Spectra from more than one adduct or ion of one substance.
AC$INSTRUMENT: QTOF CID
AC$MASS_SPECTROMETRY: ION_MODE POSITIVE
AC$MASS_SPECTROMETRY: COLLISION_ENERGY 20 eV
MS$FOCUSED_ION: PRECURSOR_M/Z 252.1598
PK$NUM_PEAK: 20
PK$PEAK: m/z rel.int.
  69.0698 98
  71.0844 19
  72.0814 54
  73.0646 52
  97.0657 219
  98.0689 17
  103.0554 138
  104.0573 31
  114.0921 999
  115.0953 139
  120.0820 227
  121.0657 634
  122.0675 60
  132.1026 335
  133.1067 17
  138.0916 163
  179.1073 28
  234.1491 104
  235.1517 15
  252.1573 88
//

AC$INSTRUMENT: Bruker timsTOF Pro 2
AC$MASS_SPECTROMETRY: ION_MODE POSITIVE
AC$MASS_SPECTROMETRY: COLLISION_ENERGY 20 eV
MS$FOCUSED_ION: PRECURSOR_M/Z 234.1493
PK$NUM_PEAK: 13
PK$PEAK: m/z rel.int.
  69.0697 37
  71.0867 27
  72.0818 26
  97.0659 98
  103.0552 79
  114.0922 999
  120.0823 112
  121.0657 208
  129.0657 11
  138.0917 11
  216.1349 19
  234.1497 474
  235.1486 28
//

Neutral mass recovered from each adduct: 251.1525 from 252.1598 as [M+H]+; 251.1526 from 234.1493 as [M+H-H2O]+.
What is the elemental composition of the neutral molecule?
C14H21NO3
Write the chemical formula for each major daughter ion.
from the [M+H-H2O]+ precursor, 121.0657 C8H9O+, 120.0823 C8H10N+, 114.0922 C6H12NO+, 103.0552 C8H7+, 97.0659 C6H9O+
Suggested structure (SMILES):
CC(C)C(O)CC(=O)NC(CO)c1ccccc1
Compound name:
3-hydroxy-N-(2-hydroxy-1-phenylethyl)-4-methylpentanamide
